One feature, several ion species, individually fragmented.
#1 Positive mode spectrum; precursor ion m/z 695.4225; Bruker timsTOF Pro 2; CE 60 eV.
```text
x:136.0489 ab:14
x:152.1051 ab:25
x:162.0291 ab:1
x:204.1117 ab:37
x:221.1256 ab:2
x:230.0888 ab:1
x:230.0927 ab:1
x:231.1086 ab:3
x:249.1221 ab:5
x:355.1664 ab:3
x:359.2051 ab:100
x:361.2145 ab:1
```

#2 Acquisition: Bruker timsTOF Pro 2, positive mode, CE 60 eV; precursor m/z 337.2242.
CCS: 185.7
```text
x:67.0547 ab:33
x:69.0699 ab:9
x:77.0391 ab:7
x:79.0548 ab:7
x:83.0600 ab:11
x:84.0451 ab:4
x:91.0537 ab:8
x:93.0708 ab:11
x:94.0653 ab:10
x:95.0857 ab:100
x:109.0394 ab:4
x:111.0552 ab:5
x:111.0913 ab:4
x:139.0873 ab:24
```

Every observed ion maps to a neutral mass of 336.2166 from 695.4225 as [2M+Na]+, 336.2169 from 337.2242 as [M+H]+.
Formula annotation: C17H28N4O3
What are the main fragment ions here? from the [2M+Na]+ precursor, 359.2051 C17H28N4NaO3+, 204.1117 C9H15N3NaO+, 152.1051 C7H15NNaO+, 136.0489 C4H7N3NaO+
Structure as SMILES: c1(C2CCCC2)noc(C(C)NC(=O)NC2CCCCC2CO)n1
